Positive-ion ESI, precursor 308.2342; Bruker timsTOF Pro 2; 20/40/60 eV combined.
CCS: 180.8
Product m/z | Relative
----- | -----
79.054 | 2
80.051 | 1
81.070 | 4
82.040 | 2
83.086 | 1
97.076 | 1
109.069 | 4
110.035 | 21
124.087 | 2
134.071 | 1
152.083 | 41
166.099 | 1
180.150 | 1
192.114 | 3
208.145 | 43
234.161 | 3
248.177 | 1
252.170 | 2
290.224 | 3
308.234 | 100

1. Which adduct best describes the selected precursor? [M+H]+
2. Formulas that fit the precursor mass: C10H29N9S (+0.8 ppm), C17H29N3O2 (+3.1 ppm), C12H30ClN7 (+5.9 ppm), C14H33N3O2S (-7.9 ppm); 9 CHNOPSFCl formulas within 10 ppm
3. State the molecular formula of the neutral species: C17H29N3O2
4. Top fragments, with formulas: 290.224 C17H28N3O+, 208.145 C11H18N3O+, 152.083 C7H10N3O+, 81.070 C6H9+
5. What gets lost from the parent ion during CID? H2O (water) to 290.224
6. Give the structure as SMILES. CC(C)Cn1ncc(NC(=O)C(C)(O)C2CCC2)c1C(C)C
